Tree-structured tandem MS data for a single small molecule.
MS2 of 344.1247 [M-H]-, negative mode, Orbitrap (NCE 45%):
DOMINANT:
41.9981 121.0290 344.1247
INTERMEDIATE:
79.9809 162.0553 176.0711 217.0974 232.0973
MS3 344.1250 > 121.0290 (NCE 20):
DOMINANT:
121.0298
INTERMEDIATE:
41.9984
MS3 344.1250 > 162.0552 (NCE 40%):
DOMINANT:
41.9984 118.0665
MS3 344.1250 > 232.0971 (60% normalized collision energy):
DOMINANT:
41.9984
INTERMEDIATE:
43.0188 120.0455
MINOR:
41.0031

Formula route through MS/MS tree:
C17H18N3O5- -(C10H13N3O3)-> C7H5O2-
C17H18N3O5- -(C4H4N2O2)-> C13H14NO3-
What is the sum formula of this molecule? C17H19N3O5. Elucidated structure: CC1(c2cccc(C(=O)N3CC4COCC(C3)O4)c2)NC(=O)NC1=O.
